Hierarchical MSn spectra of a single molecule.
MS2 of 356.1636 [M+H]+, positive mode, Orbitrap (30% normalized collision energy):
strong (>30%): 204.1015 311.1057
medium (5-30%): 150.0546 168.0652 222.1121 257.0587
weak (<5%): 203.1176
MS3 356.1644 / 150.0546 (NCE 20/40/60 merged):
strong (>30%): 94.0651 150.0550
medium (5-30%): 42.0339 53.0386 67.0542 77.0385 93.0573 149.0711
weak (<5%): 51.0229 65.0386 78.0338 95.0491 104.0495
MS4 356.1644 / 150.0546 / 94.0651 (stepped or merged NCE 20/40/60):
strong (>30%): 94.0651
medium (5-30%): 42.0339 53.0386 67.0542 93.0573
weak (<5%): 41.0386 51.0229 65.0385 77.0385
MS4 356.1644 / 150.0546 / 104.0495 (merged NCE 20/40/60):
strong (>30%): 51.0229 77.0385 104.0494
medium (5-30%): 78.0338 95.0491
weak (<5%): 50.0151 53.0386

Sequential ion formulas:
C16H26N3O4S+, minus C8H18N2O2S gives C8H8NO2+, minus C2O2 gives C6H8N+
C16H26N3O4S+, minus C8H18N2O2S gives C8H8NO2+, minus CH2O2 gives C7H6N+
{"formula": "C16H25N3O4S", "smiles": "C(=O)(NCCS(=O)(=O)N(C)C)c1c(C)cc(C)n(CC2CC2)c1=O"}
